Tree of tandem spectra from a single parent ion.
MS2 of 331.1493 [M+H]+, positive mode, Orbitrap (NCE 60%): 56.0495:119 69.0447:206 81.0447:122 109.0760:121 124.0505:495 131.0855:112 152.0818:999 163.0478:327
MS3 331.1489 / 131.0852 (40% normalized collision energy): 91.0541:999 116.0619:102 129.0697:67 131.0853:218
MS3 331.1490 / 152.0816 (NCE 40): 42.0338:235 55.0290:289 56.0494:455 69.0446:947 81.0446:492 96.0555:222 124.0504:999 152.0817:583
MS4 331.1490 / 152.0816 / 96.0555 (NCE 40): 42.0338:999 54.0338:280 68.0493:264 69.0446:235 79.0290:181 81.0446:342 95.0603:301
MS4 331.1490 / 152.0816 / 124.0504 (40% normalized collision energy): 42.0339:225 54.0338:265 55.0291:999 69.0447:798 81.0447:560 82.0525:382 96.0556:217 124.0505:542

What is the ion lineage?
C13H18F3N6O+, minus C6H8F3N3 gives C7H10N3O+, minus C3H4O gives C4H6N3+
C13H18F3N6O+, minus C6H8F3N3 gives C7H10N3O+, minus C2H4 gives C5H6N3O+
formula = C13H17F3N6O
smiles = CCc1nn(C)cc1NC(=O)NCc1cc(C(F)(F)F)nn1C
